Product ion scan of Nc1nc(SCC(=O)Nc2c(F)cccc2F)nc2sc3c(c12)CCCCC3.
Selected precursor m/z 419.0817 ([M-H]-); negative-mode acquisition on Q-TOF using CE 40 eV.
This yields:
128.032,8.1
216.060,100.0
250.047,5.0
264.063,6.6
290.041,8.0
325.093,37.7
CCS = 197.9
